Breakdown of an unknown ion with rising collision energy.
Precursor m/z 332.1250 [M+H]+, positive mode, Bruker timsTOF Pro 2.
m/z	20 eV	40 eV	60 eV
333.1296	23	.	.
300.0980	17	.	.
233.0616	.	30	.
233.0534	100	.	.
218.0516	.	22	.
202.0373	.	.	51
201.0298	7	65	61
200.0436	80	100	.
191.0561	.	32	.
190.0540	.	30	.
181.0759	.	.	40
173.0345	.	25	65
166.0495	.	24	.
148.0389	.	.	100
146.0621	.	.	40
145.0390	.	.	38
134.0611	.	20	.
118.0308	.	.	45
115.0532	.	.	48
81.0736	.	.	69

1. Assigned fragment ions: 300.0980 C15H14N3O4+; 233.0534 C11H9N2O4+; 201.0298 C10H5N2O3+; 166.0495 C8H8NO3+; 118.0308 C7H4NO+
2. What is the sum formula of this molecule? C16H17N3O5
3. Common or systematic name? methyl 3-{[5-(1-carbamoylcyclobutyl)-1,2,4-oxadiazol-3-yl]methoxy}benzoate
4. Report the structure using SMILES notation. COC(=O)c1cccc(OCc2noc(C3(C(N)=O)CCC3)n2)c1
